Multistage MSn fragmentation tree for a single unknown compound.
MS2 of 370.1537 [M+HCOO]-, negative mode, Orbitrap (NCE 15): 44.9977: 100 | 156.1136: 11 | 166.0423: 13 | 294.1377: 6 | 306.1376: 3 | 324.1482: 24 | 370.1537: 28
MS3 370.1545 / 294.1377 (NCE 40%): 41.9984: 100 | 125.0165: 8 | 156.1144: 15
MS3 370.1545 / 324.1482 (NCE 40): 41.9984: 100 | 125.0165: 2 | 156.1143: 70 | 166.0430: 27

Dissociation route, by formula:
C17H25ClN3O4-, minus C2H4O3 gives C15H21ClN3O-
C17H25ClN3O4-, minus CH2O2 gives C16H23ClN3O2-
Question: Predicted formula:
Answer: C16H24ClN3O2
Question: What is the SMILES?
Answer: NC1CCCC1CNC(=O)NCC(CO)c1ccc(Cl)cc1
